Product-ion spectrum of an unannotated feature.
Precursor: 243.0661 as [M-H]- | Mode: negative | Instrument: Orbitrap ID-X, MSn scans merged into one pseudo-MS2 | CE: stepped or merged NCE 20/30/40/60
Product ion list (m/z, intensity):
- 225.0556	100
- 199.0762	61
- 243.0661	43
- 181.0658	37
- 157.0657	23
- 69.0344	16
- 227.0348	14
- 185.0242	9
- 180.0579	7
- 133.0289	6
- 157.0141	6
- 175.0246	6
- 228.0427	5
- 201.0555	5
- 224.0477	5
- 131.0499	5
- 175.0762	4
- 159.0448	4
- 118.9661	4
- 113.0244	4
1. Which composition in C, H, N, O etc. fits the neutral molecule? C14H12O4
2. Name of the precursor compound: Gnetol
3. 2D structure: Oc1cc(O)cc(C=Cc2c(O)cccc2O)c1
4. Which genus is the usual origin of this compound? Gnetum
